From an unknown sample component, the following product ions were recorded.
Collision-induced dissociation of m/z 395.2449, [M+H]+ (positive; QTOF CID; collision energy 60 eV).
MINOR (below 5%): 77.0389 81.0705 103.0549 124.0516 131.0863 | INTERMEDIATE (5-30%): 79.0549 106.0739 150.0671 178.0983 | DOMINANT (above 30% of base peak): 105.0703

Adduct [M+H]+ -> M = 395.2449 - 1.0073 = 394.2376 Da
Candidate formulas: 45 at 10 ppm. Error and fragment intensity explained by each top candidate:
C20H31FN4O3 -1.0 ppm, 100%
C23H30N4O2 +1.9 ppm, 100%
C21H35N2O3P -2.3 ppm, 100%
C22H35ClN2O2 -2.7 ppm, 100%
Candidate C23H30N4O2 preferred (+1.9 ppm, RDBE 11); candidates such as C20H31FN4O3 achieve the same coverage only with more heteroatom kinds.
Working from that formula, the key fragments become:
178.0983 C9H12N3O+, loss of C14H19NO
150.0671 C7H8N3O+, loss of C16H23NO
124.0516 C5H6N3O+, loss of C18H25NO
105.0703 C8H9+, loss of C15H22N4O2
81.0705 C6H9+, loss of C17H22N4O2
79.0549 C6H7+, loss of C17H24N4O2
77.0389 C6H5+, loss of C17H26N4O2; phenyl
Interpreted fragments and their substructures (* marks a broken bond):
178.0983 *C1CCCN(c2ncc[nH]c2=O)C1
81.0705 *C1(*)CCCCC1
77.0389 *c1cccc(*)c1
What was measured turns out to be Cc1cccc(C2(C(=O)NC3CCCN(c4ncc[nH]c4=O)C3)CCCCC2)c1, i.e. C23H30N4O2.
